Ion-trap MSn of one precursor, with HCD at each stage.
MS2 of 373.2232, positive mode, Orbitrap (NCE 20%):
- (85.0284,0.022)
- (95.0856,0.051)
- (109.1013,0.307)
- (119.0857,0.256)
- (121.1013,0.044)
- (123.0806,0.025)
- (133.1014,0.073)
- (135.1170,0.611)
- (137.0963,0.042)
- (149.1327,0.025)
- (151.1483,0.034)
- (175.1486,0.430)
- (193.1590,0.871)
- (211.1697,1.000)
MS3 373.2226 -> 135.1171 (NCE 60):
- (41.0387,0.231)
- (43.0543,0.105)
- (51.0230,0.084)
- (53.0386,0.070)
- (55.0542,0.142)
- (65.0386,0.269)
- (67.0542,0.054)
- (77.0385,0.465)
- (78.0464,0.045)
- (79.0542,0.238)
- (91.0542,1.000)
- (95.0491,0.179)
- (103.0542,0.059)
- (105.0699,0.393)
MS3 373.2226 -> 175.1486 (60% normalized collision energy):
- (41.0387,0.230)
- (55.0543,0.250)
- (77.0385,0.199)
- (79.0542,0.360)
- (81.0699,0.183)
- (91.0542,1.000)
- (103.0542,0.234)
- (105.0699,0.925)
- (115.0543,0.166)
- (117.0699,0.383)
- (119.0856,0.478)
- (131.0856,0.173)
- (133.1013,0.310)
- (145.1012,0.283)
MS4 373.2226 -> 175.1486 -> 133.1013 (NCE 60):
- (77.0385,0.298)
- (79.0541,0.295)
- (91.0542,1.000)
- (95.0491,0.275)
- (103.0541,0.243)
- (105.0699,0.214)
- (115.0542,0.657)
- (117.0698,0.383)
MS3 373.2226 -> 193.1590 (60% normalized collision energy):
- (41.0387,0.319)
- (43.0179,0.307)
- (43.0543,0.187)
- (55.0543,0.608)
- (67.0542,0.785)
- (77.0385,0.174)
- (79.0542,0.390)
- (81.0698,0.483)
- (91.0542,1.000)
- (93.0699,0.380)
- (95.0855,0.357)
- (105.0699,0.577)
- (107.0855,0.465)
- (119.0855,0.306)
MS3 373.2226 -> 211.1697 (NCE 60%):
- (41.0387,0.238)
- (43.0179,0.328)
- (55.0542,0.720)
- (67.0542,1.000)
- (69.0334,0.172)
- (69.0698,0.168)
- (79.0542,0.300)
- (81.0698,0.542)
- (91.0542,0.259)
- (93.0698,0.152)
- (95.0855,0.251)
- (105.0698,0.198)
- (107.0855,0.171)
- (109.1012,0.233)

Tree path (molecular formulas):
C19H33O7+ -(C9H18O7)-> C10H15+
C19H33O7+ -(C6H14O7)-> C13H19+ -(C3H6)-> C10H13+
C19H33O7+ -(C6H12O6)-> C13H21O+
C19H33O7+ -(C6H10O5)-> C13H23O2+
Adduct	[M+H]+
Formula	C19H32O7
Class	Lipids and lipid-like molecules > Fatty Acyls > Fatty acyl glycosides
Smiles	CC1=CC(=O)CC(C)(C)C1CCC(C)OC1OC(CO)C(O)C(O)C1O
Name	3,5,5-Trimethyl-4-[3-(beta-D-glucopyranosyloxy)butyl]-2-cyclohexene-1-one
